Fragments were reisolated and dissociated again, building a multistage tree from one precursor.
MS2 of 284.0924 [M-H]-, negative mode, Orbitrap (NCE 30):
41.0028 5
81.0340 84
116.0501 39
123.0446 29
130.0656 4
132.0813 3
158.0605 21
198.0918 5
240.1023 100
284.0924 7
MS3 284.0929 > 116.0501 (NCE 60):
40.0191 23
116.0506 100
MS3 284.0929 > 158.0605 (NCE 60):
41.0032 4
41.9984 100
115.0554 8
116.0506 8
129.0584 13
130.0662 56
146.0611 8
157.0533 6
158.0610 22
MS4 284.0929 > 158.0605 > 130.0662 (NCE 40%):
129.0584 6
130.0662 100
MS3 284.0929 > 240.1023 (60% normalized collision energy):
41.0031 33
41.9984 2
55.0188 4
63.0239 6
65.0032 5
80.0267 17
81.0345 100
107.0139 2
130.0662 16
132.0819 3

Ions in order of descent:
C16H14NO4- -(C8H8O4)-> C8H6N-
C16H14NO4- -(C6H6O3)-> C10H8NO- -(CO)-> C9H8N-
C16H14NO4- -(CO2)-> C15H14NO2-
{"formula": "C16H15NO4", "smiles": "Cc1ccc(C(=O)N2CC(CC(=O)O)c3ccccc32)o1"}
